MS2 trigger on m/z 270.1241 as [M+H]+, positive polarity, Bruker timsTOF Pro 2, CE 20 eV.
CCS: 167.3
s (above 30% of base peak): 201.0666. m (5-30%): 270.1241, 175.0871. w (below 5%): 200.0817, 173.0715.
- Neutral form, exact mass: 269.1164
- Any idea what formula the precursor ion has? C15H16N3O2+
- Write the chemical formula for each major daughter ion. 201.0666 C11H9N2O2+, 200.0817 C11H10N3O+, 175.0871 C10H11N2O+
- Label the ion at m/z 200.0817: C11H10N3O+
- Precursor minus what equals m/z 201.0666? C4H7N
- Empirical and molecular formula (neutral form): C15H15N3O2
- Double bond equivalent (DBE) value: 10
- Contained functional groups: amide; benzene ring; imidazole; alkyne
- Which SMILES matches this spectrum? C1CC1n1c(=O)[nH]c2ccc(C(=O)NCC#CC)cc21
